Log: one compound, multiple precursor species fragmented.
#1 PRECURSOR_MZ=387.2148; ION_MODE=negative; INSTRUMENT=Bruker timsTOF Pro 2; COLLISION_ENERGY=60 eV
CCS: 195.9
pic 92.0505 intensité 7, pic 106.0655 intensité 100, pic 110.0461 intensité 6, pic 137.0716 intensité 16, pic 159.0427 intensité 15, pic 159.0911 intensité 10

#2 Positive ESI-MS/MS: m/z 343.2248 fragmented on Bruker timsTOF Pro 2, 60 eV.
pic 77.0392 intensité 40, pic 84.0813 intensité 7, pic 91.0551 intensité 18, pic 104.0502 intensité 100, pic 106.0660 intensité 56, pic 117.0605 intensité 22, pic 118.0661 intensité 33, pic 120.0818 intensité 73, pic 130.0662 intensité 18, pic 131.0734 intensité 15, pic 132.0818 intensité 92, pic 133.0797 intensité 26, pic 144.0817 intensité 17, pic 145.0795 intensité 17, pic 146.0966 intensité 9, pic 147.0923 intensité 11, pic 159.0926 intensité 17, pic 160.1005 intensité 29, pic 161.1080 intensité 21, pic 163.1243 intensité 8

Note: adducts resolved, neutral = 342.2166 from 387.2148 as [M+HCOO]-; 342.2175 from 343.2248 as [M+H]+.
FORMULA	C18H26N6O
FRAGMENTS	from the [M+H]+ precursor, 132.0818 C9H10N+, 120.0818 C8H10N+, 106.0660 C7H8N+, 104.0502 C7H6N+, 77.0392 C6H5+
SMILES	CC(C(=O)N1CCN(c2ccccc2)CC1)n1nnnc1C(C)(C)C
